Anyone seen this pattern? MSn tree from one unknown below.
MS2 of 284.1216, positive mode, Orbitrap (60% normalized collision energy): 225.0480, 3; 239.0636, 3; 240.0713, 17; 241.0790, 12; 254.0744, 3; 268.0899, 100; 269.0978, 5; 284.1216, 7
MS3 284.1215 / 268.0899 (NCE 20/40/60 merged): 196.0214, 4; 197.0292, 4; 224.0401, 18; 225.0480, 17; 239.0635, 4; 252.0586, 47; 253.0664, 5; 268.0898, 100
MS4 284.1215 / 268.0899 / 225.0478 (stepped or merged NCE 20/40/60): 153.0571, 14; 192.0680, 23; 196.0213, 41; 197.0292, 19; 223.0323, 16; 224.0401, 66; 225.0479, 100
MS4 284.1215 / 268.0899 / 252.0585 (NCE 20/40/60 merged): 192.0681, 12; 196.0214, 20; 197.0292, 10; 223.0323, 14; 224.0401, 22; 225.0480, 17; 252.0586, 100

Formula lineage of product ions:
C16H18N3S+, minus CH4 gives C15H14N3S+, minus C2H5N gives C13H9N2S+
C16H18N3S+, minus CH4 gives C15H14N3S+, minus CH4 gives C14H10N3S+
Q: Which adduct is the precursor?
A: [M]+
Q: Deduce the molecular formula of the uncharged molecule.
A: C16H18N3S+
Q: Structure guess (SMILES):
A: CN(C)c1ccc2nc3ccc(=[N+](C)C)cc-3sc2c1
